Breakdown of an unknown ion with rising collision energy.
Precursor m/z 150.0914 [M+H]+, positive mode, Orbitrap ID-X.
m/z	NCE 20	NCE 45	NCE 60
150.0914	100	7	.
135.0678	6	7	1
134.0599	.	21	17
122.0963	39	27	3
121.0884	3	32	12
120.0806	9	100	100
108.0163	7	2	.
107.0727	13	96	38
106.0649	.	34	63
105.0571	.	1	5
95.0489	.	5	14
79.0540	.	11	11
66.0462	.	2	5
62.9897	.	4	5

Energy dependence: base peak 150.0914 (C9H12NO+) at low CE -> 120.0806 (C8H10N+) at high CE.
1. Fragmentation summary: 134.0599 C8H8NO+; 122.0963 C8H12N+; 121.0884 C8H11N+; 120.0806 C8H10N+; 107.0727 C7H9N+; 106.0649 C7H8N+; 79.0540 C6H7+
2. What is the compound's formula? C9H11NO
3. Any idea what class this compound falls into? Benzenoids > Benzene and substituted derivatives > Benzoyl derivatives
4. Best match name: 4-(DIMETHYLAMINO)BENZALDEHYDE
5. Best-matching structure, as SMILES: CN(C)c1ccc(C=O)cc1
